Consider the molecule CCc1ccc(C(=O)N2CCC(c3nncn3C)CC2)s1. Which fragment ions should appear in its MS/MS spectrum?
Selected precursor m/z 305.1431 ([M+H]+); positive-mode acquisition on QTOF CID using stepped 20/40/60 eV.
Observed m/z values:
>30%: 139.022 [C7H7OS+] / 193.109 [C9H13N4O+] | 5-30%: 77.039 / 96.003 [C5H4S+] / 123.998 / 141.019 / 150.103 [C8H12N3+] / 305.144 [C15H21N4OS+] | <5%: 67.054 [C5H7+] / 78.046 / 111.027 [C6H7S+] / 122.072 [C6H8N3+] / 123.080
Collision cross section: 171.9
